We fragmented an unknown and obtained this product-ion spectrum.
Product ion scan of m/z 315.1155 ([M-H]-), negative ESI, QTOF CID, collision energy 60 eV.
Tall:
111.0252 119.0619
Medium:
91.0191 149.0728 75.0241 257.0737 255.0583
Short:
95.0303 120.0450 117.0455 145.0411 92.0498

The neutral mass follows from [M-H]- as 315.1155 + 1.0073 = 316.1228 Da.
Of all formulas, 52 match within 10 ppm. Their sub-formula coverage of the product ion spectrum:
C10H17FN8OS -0.7 ppm, 100%
C17H17FN2O3 +1.4 ppm, 100%
C12H18ClFN6O +4.1 ppm, 100%
C10H14F2N8O2 +6.3 ppm, 100%
Fragment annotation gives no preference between C17H17FN2O3 and C10H14F2N8O2; C17H17FN2O3 is the formula (+1.4 ppm, RDBE 10).
Fragment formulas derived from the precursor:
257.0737 C14H10FN2O2-, loss of C3H6O
119.0619 C7H7N2-, loss of C10H9FO3
111.0252 C6H4FO-, loss of C11H12N2O2
91.0191 C6H3O-, loss of C11H13FN2O2
75.0241 C6H3-, loss of C11H13FN2O3
Everything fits c1(NC(=O)c2cccc(F)c2OCC)cnc2c(c1)COCC2, a C17H17FN2O3 molecule.
